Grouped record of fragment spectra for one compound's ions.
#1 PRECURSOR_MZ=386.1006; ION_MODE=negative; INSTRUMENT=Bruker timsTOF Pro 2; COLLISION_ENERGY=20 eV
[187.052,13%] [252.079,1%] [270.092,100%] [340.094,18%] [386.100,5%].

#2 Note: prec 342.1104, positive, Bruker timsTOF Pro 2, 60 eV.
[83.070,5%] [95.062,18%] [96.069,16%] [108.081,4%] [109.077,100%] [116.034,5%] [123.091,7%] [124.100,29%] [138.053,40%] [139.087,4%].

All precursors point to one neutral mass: 341.1024 from 386.1006 as [M+HCOO]-; 341.1031 from 342.1104 as [M+H]+.
{"formula": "C12H18F3N3O3S", "fragments": "from the [M+H]+ precursor, 138.053 C5H7F3N+, 124.100 C7H12N2+, 123.091 C7H11N2+, 108.081 C7H10N+, 96.069 C5H8N2+", "smiles": "CCn1nc(C)c(S(=O)(=O)N2CCC(O)(C(F)(F)F)C2)c1C"}
